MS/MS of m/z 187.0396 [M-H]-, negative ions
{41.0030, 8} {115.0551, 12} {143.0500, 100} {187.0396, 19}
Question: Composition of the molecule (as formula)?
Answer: C11H8O3
Question: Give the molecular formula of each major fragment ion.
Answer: 143.0500 C10H7O-; 115.0551 C9H7-
Question: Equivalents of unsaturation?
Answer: 8
Question: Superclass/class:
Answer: Naphthalenes / Naphthalenecarboxylic acids and derivatives
Question: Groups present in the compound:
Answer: carboxylic acid, phenol, benzene ring
Question: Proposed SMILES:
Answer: O=C(O)c1ccc2ccccc2c1O
Question: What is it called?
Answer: 1-Hydroxy-2-naphthoic acid
Question: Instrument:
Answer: Orbitrap ID-X, MSn scans merged into one pseudo-MS2
Question: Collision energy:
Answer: stepped or merged NCE 20/30/40/60
